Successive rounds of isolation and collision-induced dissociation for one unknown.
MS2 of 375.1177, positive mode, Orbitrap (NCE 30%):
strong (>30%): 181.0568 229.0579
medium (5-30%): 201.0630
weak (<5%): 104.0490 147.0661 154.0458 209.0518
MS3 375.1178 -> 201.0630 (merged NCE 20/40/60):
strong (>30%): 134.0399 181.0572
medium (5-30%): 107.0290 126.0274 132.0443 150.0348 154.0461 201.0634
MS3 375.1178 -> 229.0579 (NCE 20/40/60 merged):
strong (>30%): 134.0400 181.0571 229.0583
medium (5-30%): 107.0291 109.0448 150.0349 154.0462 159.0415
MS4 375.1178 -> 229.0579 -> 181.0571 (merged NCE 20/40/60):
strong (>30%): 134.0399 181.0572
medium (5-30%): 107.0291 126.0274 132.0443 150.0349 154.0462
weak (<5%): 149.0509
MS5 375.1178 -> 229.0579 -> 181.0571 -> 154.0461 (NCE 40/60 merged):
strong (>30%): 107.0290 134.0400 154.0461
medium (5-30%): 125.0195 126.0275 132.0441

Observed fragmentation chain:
C17H14F3N6O+ -(C8H6N4O)-> C9H8F3N2+
C17H14F3N6O+ -(C7H6N4)-> C10H8F3N2O+ -(CHFO)-> C9H7F2N2+ -(CHN)-> C8H6F2N+
Which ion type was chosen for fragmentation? [M+H]+. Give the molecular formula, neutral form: C17H13F3N6O. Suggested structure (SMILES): O=C(Cn1nnc(-c2ccccc2)n1)NN=Cc1ccccc1C(F)(F)F. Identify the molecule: 2-(5-phenyl-2H-tetraazol-2-yl)-N'-[2-(trifluoromethyl)benzylidene]acetohydrazide.
